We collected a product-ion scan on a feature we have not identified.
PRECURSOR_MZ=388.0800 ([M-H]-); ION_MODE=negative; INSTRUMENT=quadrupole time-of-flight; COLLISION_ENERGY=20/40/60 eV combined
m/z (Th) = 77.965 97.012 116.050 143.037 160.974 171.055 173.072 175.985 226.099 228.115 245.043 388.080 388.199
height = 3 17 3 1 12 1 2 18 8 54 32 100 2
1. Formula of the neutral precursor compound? C18H19N3O3S2
2. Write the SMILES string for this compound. Cc1ccc(S(=O)(=O)N2CCN(C(=O)c3c[nH]c4ccccc34)CC2)s1
